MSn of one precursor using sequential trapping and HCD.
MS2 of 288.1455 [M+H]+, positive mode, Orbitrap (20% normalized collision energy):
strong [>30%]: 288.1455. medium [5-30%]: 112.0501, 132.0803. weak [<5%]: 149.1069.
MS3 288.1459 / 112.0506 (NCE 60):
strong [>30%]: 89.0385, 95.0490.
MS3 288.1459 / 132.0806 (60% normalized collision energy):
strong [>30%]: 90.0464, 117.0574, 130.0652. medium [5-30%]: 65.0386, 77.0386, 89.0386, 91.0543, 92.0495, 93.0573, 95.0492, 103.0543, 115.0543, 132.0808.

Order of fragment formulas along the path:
C14H18N5O2+, minus C10H12N2O gives C4H6N3O+
C14H18N5O2+, minus C5H8N4O2 gives C9H10N+
1. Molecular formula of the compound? C14H17N5O2
2. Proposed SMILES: Cn1cnn(CC(=O)N2CCCC2c2cccnc2)c1=O
